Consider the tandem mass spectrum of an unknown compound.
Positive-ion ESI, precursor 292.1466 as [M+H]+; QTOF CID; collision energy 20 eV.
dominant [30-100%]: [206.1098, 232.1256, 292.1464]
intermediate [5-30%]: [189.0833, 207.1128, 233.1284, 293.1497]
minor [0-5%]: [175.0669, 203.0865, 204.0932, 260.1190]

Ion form [M+H]+; neutral M computed as 292.1466 - 1.0073 = 291.1393.
21 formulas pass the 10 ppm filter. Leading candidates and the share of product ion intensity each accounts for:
C14H23ClFNO2 -2.8 ppm, 96%
C15H18FN3O2 +3.5 ppm, 97%
C8H15F2N9O +8.8 ppm, 97%
C10H21N5O3S +9.7 ppm, 93%
Tie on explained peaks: C15H18FN3O2 vs C8H15F2N9O. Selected C15H18FN3O2 at +3.5 ppm, RDBE 8.
Which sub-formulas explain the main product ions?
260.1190 C14H15FN3O+, loss of methanol (CH4O)
232.1256 C13H15FN3+, loss of C2H4O2
206.1098 C11H13FN3+, loss of C4H6O2
189.0833 C11H10FN2+, loss of C4H9NO2
Cleaved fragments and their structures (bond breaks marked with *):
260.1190 *C(C)C(=O)N1CCN(c2cccc(F)c2C#N)CC1
206.1098 *N1CCN(c2cccc(F)c2C#N)CC1
189.0833 *CCN(CC*)c1cccc(F)c1C#N
These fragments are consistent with 2-fluoro-6-[4-(2-methoxypropanoyl)piperazin-1-yl]benzonitrile, C15H18FN3O2 (COC(C)C(=O)N1CCN(c2cccc(F)c2C#N)CC1).
